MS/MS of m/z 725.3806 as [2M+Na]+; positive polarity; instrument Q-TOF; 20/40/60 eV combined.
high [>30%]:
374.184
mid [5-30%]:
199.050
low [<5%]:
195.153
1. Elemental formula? C21H25N3O2
2. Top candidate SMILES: NC(=O)c1cccc(CNC(=O)N2CCCC(Cc3ccccc3)C2)c1
